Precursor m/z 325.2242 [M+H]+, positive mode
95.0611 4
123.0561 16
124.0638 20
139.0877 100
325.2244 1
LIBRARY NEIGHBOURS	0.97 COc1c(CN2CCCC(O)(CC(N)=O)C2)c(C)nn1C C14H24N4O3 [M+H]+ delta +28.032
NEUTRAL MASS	324.2161
FORMULA	C16H28N4O3
SMILES	COc1c(CN2CCCC(O)(CC(=O)N(C)C)C2)c(C)nn1C
INSTRUMENT	Bruker timsTOF Pro 2
COLLISION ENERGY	stepped 20/40/60 eV
CCS	177.2
